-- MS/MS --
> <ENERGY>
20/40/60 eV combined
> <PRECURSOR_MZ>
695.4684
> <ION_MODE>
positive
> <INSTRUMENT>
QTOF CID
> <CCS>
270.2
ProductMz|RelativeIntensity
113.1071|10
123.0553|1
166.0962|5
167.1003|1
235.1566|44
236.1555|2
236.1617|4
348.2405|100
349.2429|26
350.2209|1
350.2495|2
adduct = [2M+H]+
neutral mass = 347.2321
formula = C18H29N5O2
fragments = 348.2405 C18H30N5O2+, 235.1566 C12H19N4O+, 166.0962 C8H12N3O+, 113.1071 C6H13N2+
smiles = Cc1cc(C(=O)N2CCN(C(C)C(=O)NC3CCCC3)CC2)nn1C
